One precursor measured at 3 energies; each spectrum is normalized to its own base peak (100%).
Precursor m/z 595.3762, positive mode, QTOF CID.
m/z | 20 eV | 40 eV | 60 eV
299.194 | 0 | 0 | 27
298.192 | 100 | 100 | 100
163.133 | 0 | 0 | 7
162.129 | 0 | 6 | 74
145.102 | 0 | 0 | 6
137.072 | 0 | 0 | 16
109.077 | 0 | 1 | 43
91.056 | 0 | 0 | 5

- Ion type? [2M+H]+
- Which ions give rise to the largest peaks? 298.192 C18H24N3O+, 162.129 C11H16N+, 137.072 C7H9N2O+, 109.077 C6H9N2+
- What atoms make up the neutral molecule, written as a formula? C18H23N3O
- Proposed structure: Cc1n[nH]c(C)c1CC(=O)N1CCCC1Cc1ccccc1
